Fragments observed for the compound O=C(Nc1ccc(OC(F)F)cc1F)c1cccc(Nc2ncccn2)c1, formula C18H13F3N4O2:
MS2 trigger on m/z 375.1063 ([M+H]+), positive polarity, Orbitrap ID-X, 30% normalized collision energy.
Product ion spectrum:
- +++ [> 30 %]: 198.066
- ++ [5–30 %]: 170.071, 172.087
